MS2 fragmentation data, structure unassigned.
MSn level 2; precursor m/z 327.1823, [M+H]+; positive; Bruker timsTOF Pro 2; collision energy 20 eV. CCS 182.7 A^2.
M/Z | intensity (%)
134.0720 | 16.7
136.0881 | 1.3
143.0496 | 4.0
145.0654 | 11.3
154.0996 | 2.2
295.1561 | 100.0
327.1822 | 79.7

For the [M+H]+ case the neutral comes to 327.1823 - 1.0073 = 326.1750 Da.
Entry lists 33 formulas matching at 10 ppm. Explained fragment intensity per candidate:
C9H24FN8O2P +2.0 ppm, 100%
C18H22N4O2 +2.3 ppm, 100%
C11H19FN10O +7.0 ppm, 98%
Equal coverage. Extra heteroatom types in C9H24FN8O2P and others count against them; C18H22N4O2 stands (+2.3 ppm, RDBE 10).
Consistent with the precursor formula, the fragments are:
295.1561 C17H19N4O+, loss of methanol (CH4O)
145.0654 C10H9O+, loss of C8H14N4O
143.0496 C10H7O+, loss of C8H16N4O
134.0720 C7H8N3+, loss of C11H15NO2
Suggested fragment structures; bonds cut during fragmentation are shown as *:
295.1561 *Cc1nc2n(n1)CC(NC(=O)c1cccc3c1CCC3)CC2
145.0654 *C(=O)c1cccc2c1CCC2
143.0496 *C(=O)c1cccc2c1CCC2
134.0720 *Cc1nc2n(n1)CC(*)CC2
Answer: C18H22N4O2, COCc1nc2n(n1)CC(NC(=O)c1cccc3c1CCC3)CC2
